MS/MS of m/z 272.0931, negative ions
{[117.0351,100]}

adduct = [M-H]-
candidate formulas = C15H15NO4 (+1.0 ppm), C12H16FNO5 (-3.2 ppm), C8H12F5N5 (-3.3 ppm); 25 CHNOPSFCl formulas within 10 ppm
formula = C15H15NO4
smiles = c12ccccc1occ2C(=O)N1CCCC(C(=O)O)C1
instrument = Bruker timsTOF Pro 2
collision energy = 40 eV
ccs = 164.9
